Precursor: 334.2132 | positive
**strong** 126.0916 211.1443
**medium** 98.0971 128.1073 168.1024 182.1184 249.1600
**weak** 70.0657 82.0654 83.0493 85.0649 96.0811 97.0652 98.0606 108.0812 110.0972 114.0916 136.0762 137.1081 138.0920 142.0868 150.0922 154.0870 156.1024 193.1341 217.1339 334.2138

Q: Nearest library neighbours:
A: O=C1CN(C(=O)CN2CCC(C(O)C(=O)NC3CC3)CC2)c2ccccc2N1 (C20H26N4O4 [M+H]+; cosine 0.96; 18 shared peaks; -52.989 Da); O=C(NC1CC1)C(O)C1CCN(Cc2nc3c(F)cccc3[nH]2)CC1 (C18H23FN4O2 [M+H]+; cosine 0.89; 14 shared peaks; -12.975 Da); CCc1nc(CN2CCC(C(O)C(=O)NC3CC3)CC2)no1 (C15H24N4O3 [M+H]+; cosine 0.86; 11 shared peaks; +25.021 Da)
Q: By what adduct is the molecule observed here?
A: [M+H]+
Q: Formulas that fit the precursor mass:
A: C18H27N3O3 (+2.0 ppm), C16H32NO4P (-2.9 ppm), C16H24FN7 (-5.4 ppm), C13H25F2N7O (-8.8 ppm), C15H28F5NO (-9.5 ppm); 17 CHNOPSFCl formulas within 10 ppm
Q: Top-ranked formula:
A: C18H27N3O3
Q: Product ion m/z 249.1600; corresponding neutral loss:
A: C4H7NO
Q: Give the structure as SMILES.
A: O=C(NC1CC1)C(O)C1CCN(Cc2noc3c2CCCC3)CC1
Q: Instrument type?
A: Bruker timsTOF Pro 2
Q: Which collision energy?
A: 40 eV
Q: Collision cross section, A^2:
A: 183.0
